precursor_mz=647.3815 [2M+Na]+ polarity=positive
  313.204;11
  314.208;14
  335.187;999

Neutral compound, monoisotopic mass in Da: 312.1962. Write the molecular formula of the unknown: C15H25FN4O2. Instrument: Bruker timsTOF Pro 2. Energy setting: 20 eV. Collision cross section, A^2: 243.3.
